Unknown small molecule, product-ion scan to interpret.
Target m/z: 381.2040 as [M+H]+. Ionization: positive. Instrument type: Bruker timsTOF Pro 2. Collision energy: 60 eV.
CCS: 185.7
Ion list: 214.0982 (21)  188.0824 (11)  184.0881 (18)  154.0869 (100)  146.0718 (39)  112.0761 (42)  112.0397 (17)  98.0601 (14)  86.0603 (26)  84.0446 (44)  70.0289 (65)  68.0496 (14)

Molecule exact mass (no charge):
380.1961
Assign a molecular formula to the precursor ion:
C20H25N6O2+
Molecular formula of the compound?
C20H24N6O2
What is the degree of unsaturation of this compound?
12
Which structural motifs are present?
amide; benzene ring; morpholine; imidazole
Output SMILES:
Cc1nccn1CCCC(=O)N1CCOCC1c1ncnn1-c1ccccc1
